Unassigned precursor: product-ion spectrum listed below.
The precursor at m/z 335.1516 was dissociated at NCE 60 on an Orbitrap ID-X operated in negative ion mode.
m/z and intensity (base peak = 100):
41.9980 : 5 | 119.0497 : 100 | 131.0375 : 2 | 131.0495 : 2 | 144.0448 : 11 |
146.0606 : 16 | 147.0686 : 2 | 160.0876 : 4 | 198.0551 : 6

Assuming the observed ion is [M-H]-, M is 335.1516 + 1.0073 = 336.1589 Da.
Entry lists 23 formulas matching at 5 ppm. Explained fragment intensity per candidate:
C10H22FN8O2P +0.4 ppm, 100%
C19H20N4O2 +0.7 ppm, 100%
C16H21FN4O3 -2.7 ppm, 100%
C17H25N2O3P -4.2 ppm, 96%
C14H20F4N4O +4.6 ppm, 100%
Coverage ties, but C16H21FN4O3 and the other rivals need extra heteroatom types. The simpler C19H20N4O2 is right (+0.7 ppm; RDBE 12).
Assigned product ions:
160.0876 C9H10N3-, loss of C10H9NO2
146.0606 C9H8NO-, loss of C10H11N3O
144.0448 C9H6NO-, loss of C10H13N3O
119.0497 C8H7O-, loss of C11H12N4O
41.9980 CNO-, loss of C18H19N3O; cyanate
Annotated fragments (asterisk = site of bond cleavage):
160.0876 *c1cnc2c(cnn2C(C)C)c1
146.0606 *N1CCc2ccc(O)cc2C1
The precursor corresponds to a C19H20N4O2 species with structure CC(C)n1ncc2cc(C(=O)N3CCc4ccc(O)cc4C3)cnc21.
